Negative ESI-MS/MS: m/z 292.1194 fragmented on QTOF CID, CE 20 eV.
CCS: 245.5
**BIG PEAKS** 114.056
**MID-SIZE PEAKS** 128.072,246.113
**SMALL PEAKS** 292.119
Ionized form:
[M-H]-
Formula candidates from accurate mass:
C15H19NO5 (+1.2 ppm), C16H23NS2 (-1.8 ppm), C13H21F2NO2S (+1.9 ppm), C10H20ClN5O3 (+4.1 ppm), C13H24FNOS2 (-5.7 ppm); 22 CHNOPSFCl formulas within 10 ppm
Identify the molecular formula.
C15H19NO5
Label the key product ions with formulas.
246.113 C14H16NO3-; 128.072 C6H10NO2-; 114.056 C5H8NO2-
Which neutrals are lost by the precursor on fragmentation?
CH2O2 (formic acid (or H2O + CO)) to 246.113
Annotated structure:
COc1cccc(OC)c1CC(=O)N1CCCC1C(=O)O
